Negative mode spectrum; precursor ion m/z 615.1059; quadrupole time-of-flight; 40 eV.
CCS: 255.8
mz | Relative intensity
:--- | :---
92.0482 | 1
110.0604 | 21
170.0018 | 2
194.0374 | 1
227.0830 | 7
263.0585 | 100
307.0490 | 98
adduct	[2M-H]-
formula	C14H13ClN2O4
rdbe	9
groups	carboxylic acid, amide, benzene ring, aryl chloride
smiles	c1(Cl)cc(NC(=O)Cc2c(C)noc2C)cc(C(=O)O)c1
name	3-chloro-5-[2-(3,5-dimethyl-1,2-oxazol-4-yl)acetamido]benzoic acid
